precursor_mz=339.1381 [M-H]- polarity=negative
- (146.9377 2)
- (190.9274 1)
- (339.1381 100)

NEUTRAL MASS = 340.1457
CANDIDATE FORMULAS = C16H24N2O4S (-0.9 ppm), C11H25ClN6O2S (+1.6 ppm), C13H22F2N2O6 (+2.3 ppm); 31 CHNOPSFCl formulas within 5 ppm
FORMULA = C16H24N2O4S
INSTRUMENT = Orbitrap ID-X
COLLISION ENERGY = 20% (normalized)
